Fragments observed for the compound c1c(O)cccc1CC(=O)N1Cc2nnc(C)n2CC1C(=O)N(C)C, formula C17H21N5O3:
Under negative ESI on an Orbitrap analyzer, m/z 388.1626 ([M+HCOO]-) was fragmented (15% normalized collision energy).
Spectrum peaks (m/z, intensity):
m/z (Th),rel. int.
208.1198,10
297.0988,6
342.1567,100
